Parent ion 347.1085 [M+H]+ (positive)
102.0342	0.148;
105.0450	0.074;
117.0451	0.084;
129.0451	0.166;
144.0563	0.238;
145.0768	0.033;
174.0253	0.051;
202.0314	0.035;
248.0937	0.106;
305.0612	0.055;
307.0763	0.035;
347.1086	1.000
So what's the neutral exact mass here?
346.1001
Formulas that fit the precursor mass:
C18H14N6S (+3.3 ppm), C17H16ClFN4O (+4.5 ppm), C11H23O10P (-4.8 ppm), C20H14F4O (+9.1 ppm); 93 CHNOPSFCl formulas within 10 ppm
Based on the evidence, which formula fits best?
C18H14N6S
The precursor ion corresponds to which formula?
C18H15N6S+
Assigned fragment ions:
307.0763 C15H11N6S+, 305.0612 C15H9N6S+, 202.0314 C9H6N4S+, 129.0451 C8H5N2+
Resolved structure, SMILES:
c1cncc(-c2nnc(Sc3cnc4ccccc4n3)n2C2CC2)c1
Which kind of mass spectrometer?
Bruker timsTOF Pro 2
Energy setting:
stepped 20/40/60 eV
CCS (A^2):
180.7
